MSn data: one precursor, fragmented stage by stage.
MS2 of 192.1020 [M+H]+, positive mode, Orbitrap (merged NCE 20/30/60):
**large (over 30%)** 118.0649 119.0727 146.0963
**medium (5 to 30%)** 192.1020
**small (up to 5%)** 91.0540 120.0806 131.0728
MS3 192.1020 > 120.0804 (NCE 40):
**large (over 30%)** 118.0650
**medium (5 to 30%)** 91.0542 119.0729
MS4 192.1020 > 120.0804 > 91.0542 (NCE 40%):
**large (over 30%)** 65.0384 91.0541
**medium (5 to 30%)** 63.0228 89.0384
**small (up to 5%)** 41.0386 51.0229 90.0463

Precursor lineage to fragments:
C11H14NO2+ -(C3H4O2)-> C8H10N+ -(CH3N)-> C7H7+
formula: C11H13NO2
smiles: CC(C(=O)O)N1CCc2ccccc21
